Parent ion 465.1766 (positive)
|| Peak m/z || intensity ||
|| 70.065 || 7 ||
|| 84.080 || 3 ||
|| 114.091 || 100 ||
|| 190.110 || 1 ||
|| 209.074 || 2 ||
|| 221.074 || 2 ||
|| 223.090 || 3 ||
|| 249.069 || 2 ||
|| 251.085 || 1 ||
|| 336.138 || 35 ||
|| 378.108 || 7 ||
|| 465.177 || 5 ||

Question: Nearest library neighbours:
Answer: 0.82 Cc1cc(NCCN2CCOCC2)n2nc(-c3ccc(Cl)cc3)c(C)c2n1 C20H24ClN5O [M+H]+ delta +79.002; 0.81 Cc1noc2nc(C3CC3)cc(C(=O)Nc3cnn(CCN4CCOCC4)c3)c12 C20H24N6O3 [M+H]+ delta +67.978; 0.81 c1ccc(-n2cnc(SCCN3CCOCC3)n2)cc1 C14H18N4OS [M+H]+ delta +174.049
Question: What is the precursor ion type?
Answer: [M+H]+
Question: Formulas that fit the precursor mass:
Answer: C22H26F2N4O3S (-0.1 ppm), C25H22F6N2 (+1.3 ppm), C20H31F2N2O4PS (-3.7 ppm), C22H29N2O7P (-4.1 ppm), C20H31ClF5O2P (+4.9 ppm); 132 CHNOPSFCl formulas within 5 ppm
Question: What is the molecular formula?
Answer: C22H26F2N4O3S
Question: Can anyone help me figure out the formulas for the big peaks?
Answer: 378.108 C18H18F2N3O2S+, 336.138 C16H22N3O3S+, 114.091 C6H12NO+, 70.065 C4H8N+
Question: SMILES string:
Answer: O=C(CSc1nc(=O)n(CCN2CCOCC2)c2c1CCCC2)Nc1ccc(F)c(F)c1
Question: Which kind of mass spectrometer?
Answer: Orbitrap ID-X
Question: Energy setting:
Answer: stepped or merged NCE 20/30/60
